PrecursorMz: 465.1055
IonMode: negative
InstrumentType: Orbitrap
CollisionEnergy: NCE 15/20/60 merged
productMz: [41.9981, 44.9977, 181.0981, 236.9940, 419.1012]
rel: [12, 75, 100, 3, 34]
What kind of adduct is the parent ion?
[M+HCOO]-
Formula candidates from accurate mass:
C21H22ClFN2O2S (-0.4 ppm), C18H26Cl2F4S (+1.1 ppm), C17H21FO11 (+1.2 ppm), C12H25ClN4O8S (-2.1 ppm), C24H15F3N2O2 (-3.0 ppm); 124 CHNOPSFCl formulas within 5 ppm
Molecular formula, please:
C21H22ClFN2O2S
Label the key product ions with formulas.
419.1012 C21H21ClFN2O2S-, 181.0981 C9H13N2O2-, 41.9981 CNO-
NEUTRAL_LOSSES:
CH2O2 (formic acid from the adduct) to 419.1012
Structure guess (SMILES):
CC(=O)NC1CCC(NC(=O)c2c(F)cccc2Sc2ccc(Cl)cc2)CC1
